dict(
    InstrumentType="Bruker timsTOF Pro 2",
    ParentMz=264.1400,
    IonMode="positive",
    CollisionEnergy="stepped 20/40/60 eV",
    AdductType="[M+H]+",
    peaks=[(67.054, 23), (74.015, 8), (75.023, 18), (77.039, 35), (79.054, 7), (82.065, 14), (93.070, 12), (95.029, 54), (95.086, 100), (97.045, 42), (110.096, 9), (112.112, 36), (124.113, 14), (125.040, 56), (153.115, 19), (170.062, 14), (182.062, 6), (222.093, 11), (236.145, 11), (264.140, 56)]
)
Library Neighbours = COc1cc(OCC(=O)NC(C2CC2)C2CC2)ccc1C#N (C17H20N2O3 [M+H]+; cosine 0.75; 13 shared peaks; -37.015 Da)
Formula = C15H18FNO2
Fragments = 153.115 C9H15NO+; 125.040 C7H6FO+; 112.112 C7H14N+; 97.045 C6H6F+; 95.086 C7H11+; 95.029 C6H4F+; 77.039 C6H5+; 67.054 C5H7+
Diagnostic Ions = 77.039 = phenyl
Smiles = C1CC1C(NC(=O)COc1ccccc1F)C1CC1
